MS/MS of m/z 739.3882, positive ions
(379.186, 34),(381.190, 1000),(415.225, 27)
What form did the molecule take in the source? [2M+Na]+
What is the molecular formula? C19H26N4O3
Top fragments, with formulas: 381.190 C19H26N4NaO3+
Instrument: Bruker timsTOF Pro 2
CE: 20/40/60 eV combined
CCS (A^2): 262.1
